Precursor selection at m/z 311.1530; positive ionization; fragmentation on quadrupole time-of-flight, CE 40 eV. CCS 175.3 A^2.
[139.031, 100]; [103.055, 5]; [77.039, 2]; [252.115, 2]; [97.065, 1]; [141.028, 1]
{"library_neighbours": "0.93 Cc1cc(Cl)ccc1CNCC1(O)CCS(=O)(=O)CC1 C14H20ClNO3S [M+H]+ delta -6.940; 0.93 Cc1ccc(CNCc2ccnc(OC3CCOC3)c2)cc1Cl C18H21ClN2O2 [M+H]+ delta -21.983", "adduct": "[M+H]+", "candidate_formulas": "C16H23ClN2O2 (+3.0 ppm), C9H20ClFN8O (+7.9 ppm), C9H19F5N4O2 (+9.4 ppm); 30 CHNOPSFCl formulas within 10 ppm", "formula": "C16H23ClN2O2", "fragments": "139.031 C8H8Cl+; 103.055 C8H7+", "smiles": "C(N)(=O)CC(NCc1ccc(C)c(Cl)c1)C1CCOCC1"}
